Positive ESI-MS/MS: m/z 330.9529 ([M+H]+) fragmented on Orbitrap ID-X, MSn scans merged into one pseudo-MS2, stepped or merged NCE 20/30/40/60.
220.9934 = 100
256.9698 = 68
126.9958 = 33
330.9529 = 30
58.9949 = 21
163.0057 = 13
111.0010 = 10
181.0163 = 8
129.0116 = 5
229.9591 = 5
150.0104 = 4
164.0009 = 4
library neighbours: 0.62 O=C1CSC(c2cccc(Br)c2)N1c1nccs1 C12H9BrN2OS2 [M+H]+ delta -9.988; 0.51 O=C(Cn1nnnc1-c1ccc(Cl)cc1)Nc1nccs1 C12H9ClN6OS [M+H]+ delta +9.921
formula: C12H8Cl2N2OS2
precursor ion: C12H9Cl2N2OS2+
fragments: 256.9698 C10H7Cl2N2S+; 220.9934 C10H6ClN2S+; 126.9958 C4H3N2OS+
smiles: O=C1CSC(c2ccc(Cl)cc2Cl)N1c1nccs1
